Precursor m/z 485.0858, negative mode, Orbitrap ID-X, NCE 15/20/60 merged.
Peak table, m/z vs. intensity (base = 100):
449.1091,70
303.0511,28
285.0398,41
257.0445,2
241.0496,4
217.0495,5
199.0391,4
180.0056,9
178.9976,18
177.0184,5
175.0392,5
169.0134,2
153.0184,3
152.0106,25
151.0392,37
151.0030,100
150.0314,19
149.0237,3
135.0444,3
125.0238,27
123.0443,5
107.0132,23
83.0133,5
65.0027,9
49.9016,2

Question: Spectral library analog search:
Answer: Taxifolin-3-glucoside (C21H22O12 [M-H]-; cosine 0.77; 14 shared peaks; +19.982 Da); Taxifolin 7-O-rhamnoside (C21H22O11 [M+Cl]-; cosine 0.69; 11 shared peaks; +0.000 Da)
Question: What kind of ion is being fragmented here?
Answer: [M+Cl]-
Question: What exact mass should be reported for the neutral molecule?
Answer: 450.1162
Question: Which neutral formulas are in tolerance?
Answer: C21H22O11 (+0.4 ppm), C17H19ClN8O5 (-0.7 ppm), C17H26F4O5S2 (+1.4 ppm), C10H24ClF4N6O5P (-1.4 ppm), C14H24F6O7S (+3.8 ppm); 162 CHNOPSFCl formulas within 5 ppm
Question: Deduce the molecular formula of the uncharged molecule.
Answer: C21H22O11
Question: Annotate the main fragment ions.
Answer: 285.0398 C15H9O6-; 152.0106 C7H4O4-; 151.0392 C8H7O3-; 151.0030 C7H3O4-; 125.0238 C6H5O3-
Question: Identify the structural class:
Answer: Phenylpropanoids and polyketides > Flavonoids > Flavonoid glycosides
Question: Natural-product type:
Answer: Shikimates and Phenylpropanoids; Flavonoids; Dihydroflavonols
Question: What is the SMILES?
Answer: CC1OC(OC2C(=O)c3c(O)cc(O)cc3OC2c2ccc(O)c(O)c2)C(O)C(O)C1O
Question: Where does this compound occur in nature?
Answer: Smilax glabra, Vitis vinifera and others
